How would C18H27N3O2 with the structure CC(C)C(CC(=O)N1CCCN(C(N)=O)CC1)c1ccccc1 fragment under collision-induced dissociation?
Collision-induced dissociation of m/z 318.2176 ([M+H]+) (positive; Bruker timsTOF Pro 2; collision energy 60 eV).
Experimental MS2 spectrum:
Minor (≤ 5 %): 73.077 [C3H9N2+], 84.081 [C5H10N+], 99.092 [C5H11N2+], 127.087 [C6H11N2O+]. Intermediate (5–30 %): 99.056 [C4H7N2O+], 105.070 [C8H9+]. Dominant (> 30 %): 91.055 [C7H7+], 101.108 [C5H13N2+].
Ion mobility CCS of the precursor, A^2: 172.4
